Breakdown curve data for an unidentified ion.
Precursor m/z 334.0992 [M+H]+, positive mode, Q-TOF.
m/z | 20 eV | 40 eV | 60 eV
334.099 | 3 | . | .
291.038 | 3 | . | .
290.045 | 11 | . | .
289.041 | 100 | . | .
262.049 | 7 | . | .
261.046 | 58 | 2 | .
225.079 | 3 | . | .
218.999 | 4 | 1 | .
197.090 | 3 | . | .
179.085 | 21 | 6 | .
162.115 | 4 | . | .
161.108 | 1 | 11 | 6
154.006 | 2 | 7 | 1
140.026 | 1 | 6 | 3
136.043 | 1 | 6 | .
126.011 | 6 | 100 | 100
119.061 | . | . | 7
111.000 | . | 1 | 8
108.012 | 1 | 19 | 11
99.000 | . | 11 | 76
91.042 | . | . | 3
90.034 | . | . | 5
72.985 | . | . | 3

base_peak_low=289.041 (C11H14ClN2O3S+); base_peak_high=126.011 (C6H5ClN+)
Question: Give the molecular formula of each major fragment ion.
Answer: 289.041 C11H14ClN2O3S+; 261.046 C10H14ClN2O2S+; 179.085 C6H15N2O2S+; 161.108 C10H13N2+; 126.011 C6H5ClN+; 108.012 C2H6NO2S+
Question: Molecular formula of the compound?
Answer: C13H20ClN3O3S
Question: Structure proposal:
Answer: CCCN(CC(=O)Nc1ccc(Cl)cc1)S(=O)(=O)N(C)C
